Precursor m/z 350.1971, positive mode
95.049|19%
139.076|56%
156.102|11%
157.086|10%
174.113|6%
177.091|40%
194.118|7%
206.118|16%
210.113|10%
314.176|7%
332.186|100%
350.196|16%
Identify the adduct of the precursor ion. [M+H]+. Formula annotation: C19H27NO5. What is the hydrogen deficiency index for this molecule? 7. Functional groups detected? carboxylic acid, amide, benzene ring. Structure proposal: Cc1cccc(OCCC(=O)NCC(C(=O)O)C2CCOCC2)c1C. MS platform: Bruker timsTOF Pro 2. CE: 20 eV. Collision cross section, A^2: 188.8.
